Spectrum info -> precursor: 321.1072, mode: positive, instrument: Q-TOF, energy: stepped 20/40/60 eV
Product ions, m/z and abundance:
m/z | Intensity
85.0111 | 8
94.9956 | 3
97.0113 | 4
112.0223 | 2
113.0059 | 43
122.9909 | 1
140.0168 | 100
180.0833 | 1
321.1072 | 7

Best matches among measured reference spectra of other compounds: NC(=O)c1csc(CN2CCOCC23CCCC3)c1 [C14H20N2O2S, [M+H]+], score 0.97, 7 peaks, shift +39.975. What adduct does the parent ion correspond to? [M+H]+. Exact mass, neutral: 320.0995. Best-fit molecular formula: C16H17FN2O2S. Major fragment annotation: 140.0168 C6H6NOS+; 113.0059 C5H5OS+; 85.0111 C4H5S+. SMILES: NC(=O)c1csc(CN2CCOC(c3cccc(F)c3)C2)c1.
